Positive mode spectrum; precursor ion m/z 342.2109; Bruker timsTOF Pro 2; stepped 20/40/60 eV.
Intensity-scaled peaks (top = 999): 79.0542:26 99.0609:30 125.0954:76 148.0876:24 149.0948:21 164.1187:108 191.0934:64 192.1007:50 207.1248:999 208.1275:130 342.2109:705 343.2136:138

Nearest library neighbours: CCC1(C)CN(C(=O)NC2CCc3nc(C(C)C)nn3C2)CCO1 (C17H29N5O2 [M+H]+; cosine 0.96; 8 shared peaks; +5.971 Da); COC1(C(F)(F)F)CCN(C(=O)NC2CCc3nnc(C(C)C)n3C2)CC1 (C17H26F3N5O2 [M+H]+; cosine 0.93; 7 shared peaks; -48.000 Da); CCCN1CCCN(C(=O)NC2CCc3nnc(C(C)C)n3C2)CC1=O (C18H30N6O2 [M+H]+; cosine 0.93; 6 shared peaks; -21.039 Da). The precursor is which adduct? [M+H]+. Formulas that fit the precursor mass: C13H26F3N5O2 (-0.7 ppm), C14H30F2N3O2P (-2.2 ppm), C16H25F2N5O (+2.7 ppm), C15H27N5O4 (-7.9 ppm); 23 CHNOPSFCl formulas within 10 ppm. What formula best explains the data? C16H25F2N5O. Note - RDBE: 6. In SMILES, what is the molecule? CC(C)c1nnc2n1CC(NC(=O)N1CCC(F)(F)C(C)C1)CC2.
